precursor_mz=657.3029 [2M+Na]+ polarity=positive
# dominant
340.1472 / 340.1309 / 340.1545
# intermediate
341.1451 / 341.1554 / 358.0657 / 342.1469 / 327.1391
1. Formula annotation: C17H23N3OS
2. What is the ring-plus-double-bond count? 8
3. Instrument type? Bruker timsTOF Pro 2
4. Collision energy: 40 eV
5. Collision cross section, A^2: 240.1
